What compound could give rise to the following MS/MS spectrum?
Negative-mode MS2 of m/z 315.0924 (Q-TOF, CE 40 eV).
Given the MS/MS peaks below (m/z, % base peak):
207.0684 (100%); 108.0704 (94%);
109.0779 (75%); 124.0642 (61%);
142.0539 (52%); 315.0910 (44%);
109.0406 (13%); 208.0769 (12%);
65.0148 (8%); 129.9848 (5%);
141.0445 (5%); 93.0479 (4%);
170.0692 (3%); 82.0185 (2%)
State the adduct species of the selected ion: [M-H]-. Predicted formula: C15H16N4O2S. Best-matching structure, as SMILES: CC(C)n1cnc(S(=O)(=O)Nc2ccc3ncccc3c2)c1.
